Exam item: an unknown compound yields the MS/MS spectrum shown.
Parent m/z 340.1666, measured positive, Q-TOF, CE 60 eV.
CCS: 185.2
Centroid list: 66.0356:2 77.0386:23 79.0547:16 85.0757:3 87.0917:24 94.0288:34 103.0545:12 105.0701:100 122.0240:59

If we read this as [M+H]+, the neutral should be 340.1666 - 1.0073 = 339.1593 Da.
Candidates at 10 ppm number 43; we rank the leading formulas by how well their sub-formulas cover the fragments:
C16H22FN3O4 -0.3 ppm, 100%
C12H21N9OS +1.0 ppm, 100%
C19H21N3O3 +3.0 ppm, 100%
Fragment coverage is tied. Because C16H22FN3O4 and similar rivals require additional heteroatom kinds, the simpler C19H21N3O3 is chosen (+3.0 ppm; RDBE 11).
Peak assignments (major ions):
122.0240 C6H4NO2+, loss of C13H18N2O
105.0701 C8H9+, loss of C11H13N3O3
103.0545 C8H7+, loss of C11H15N3O3
94.0288 C5H4NO+, loss of C14H18N2O2
87.0917 C4H11N2+, loss of C15H11NO3
79.0547 C6H7+, loss of C13H15N3O3
77.0386 C6H5+, loss of C13H17N3O3; phenyl
Substructure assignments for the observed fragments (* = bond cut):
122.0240 *C(=O)c1ccc(=O)[nH]c1
105.0701 *Cc1cccc(C)c1
103.0545 *Cc1cccc(C)c1
94.0288 *c1ccc(=O)[nH]c1
Annotation: Cc1cccc(CC(=O)N2CCN(C(=O)c3ccc(=O)[nH]c3)CC2)c1, C19H21N3O3
